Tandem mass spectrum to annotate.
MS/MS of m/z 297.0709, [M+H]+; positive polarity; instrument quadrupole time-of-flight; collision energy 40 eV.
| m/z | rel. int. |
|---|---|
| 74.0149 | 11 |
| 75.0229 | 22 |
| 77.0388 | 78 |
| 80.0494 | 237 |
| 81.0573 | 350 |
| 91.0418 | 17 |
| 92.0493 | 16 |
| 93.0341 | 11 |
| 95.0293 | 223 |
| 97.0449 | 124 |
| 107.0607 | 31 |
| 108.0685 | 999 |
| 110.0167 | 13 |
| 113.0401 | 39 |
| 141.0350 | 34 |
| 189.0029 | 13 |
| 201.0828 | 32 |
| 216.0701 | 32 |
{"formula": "C13H13FN2O3S", "groups": "methoxy; aniline nitrogen; sulfonamide; benzene ring; pyridine; aryl fluoride", "smiles": "COc1ccc(F)cc1S(=O)(=O)Nc1cccc(C)n1"}
